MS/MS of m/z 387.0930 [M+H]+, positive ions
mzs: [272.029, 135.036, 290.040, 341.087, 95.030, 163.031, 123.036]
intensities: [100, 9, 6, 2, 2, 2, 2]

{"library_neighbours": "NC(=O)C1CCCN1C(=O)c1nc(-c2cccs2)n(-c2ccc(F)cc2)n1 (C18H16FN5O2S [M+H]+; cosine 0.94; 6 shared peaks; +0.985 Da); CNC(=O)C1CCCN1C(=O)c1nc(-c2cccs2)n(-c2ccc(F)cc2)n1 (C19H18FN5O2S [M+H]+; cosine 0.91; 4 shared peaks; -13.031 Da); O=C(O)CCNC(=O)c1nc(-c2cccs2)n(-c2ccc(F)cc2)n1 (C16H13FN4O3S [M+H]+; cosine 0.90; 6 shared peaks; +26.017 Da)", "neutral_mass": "386.0849", "formula": "C18H15FN4O3S", "precursor_ion": "C18H16FN4O3S+", "fragments": "272.029 C13H7FN3OS+", "rdbe": "13", "smiles": "c1cc(-n2nc(C(=O)N3CCCC3C(=O)O)nc2-c2cccs2)ccc1F", "instrument": "Bruker timsTOF Pro 2", "collision_energy": "40 eV", "ccs": "187.1"}
